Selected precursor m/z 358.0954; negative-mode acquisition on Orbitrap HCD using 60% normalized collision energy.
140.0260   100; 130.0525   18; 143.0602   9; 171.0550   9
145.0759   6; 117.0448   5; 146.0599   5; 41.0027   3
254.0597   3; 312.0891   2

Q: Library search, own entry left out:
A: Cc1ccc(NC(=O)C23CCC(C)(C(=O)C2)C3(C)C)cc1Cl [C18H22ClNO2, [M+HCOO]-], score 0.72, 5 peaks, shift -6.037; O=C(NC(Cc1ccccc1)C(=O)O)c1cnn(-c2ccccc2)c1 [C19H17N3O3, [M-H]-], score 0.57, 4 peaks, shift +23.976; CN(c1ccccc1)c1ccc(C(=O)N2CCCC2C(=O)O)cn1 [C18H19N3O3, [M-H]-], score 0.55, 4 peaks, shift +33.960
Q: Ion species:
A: [M+HCOO]-
Q: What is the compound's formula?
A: C17H16ClN3O
Q: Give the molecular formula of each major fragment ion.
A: 146.0599 C9H8NO-; 145.0759 C9H9N2-; 143.0602 C9H7N2-; 130.0525 C8H6N2-; 117.0448 C7H5N2-
Q: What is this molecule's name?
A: 3-(1H-1,3-BENZODIAZOL-5-YL)-N-(3-CHLORO-4-METHYLPHENYL)PROPANAMIDE
Q: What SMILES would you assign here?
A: Cc1ccc(NC(=O)CCc2ccc3nc[nH]c3c2)cc1Cl
